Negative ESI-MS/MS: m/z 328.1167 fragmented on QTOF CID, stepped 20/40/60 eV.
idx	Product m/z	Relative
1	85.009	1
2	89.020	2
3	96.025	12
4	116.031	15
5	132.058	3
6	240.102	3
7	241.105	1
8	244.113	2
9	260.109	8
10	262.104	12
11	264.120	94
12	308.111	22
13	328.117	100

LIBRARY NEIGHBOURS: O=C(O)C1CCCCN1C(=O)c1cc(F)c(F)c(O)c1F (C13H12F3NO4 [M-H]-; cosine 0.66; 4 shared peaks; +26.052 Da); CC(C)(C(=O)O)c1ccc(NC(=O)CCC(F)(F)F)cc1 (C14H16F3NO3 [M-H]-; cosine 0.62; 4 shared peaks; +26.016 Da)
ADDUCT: [M-H]-
FORMULA: C16H18F3NO3
FRAGMENTS: 308.111 C16H16F2NO3-; 264.120 C15H16F2NO-; 116.031 C5H4F2N-
SMILES: O=C(O)C1CN(CCc2ccc3c(c2)CCO3)CC1C(F)(F)F
